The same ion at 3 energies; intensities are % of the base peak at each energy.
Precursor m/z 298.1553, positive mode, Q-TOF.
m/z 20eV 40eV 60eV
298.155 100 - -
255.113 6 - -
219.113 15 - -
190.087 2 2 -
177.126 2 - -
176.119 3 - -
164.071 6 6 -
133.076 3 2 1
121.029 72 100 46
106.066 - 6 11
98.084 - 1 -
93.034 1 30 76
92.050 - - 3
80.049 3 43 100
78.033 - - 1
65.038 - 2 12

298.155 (C17H20N3O2+) is most intense at low collision energy but is overtaken by 80.049 (C5H6N+) at high collision energy.
Question: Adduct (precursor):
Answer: [M+H]+
Question: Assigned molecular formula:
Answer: C17H19N3O2
Question: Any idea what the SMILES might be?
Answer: O=C(c1cccc(O)c1)N1CCN(Cc2ccncc2)CC1
